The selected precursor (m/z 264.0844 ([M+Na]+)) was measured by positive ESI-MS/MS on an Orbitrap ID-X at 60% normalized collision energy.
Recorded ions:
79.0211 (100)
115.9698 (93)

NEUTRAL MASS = 241.0950
CANDIDATE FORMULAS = C11H15NO5 (+0.7 ppm), C9H17F2NO2S (+1.5 ppm), C6H16ClN5O3 (+4.2 ppm); 7 CHNOPSFCl formulas within 5 ppm
FORMULA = C11H15NO5
